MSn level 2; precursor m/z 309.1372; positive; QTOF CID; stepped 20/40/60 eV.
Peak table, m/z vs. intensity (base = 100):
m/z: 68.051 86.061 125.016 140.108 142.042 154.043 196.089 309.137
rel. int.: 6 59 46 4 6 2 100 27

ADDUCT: [M+H]+
FORMULA: C16H21ClN2O2
NAME: (2R,4R)-N-[(2-chlorophenyl)methyl]-N-(cyclopropylmethyl)-4-hydroxypyrrolidine-2-carboxamide
SMILES: O=C(C1CC(O)CN1)N(Cc1ccccc1Cl)CC1CC1
